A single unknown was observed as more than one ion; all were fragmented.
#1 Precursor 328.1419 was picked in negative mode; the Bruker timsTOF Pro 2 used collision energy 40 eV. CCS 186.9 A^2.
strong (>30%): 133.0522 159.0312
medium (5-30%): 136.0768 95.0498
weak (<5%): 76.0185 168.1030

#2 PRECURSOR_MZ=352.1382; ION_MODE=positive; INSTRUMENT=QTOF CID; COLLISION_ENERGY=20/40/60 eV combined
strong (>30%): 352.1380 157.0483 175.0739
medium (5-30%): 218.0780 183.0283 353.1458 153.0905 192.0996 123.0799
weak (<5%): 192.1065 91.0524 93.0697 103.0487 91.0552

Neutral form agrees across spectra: 329.1492 from 328.1419 as [M-H]-, 329.1490 from 352.1382 as [M+Na]+.
What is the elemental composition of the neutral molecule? C16H19N5O3. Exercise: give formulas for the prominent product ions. from the [M+Na]+ precursor, 218.0780 C10H13NNaO3+; 183.0283 C7H4N4NaO+; 175.0739 C9H12NaO2+; 157.0483 C6H6N4Na+; 153.0905 C9H13O2+. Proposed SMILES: CCc1ccc(C(COC)NC(=O)Nc2nnc3ccccn23)o1.
